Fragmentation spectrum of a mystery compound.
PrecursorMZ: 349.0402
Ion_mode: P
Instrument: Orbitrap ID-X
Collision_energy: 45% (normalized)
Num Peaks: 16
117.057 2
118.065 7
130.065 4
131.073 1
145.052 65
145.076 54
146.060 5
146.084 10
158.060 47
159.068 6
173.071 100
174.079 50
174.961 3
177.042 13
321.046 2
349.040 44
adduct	[M+H]+
formula	C16H13ClN2O3S
smiles	o1ccc(-c2ccc(CNS(=O)(=O)c3ccccc3Cl)cn2)c1
